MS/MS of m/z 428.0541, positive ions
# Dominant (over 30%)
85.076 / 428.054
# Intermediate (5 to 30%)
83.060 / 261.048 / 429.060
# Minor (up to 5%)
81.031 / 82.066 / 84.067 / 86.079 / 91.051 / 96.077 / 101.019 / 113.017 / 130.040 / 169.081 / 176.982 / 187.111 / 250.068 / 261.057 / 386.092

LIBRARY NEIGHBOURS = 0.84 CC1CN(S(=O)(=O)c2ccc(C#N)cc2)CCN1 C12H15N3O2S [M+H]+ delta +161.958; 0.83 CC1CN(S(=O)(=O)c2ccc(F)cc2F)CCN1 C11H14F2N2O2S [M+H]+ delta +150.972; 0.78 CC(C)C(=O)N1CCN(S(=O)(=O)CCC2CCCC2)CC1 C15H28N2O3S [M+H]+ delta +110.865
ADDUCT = [M+H]+
FORMULA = C17H15F2N3O4S2
FRAGMENTS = 85.076 C4H9N2+, 83.060 C4H7N2+
SMILES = N#Cc1ccccc1S(=O)(=O)N1CCN(S(=O)(=O)c2cc(F)ccc2F)CC1
INSTRUMENT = Bruker timsTOF Pro 2
COLLISION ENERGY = stepped 20/40/60 eV
CCS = 184.7
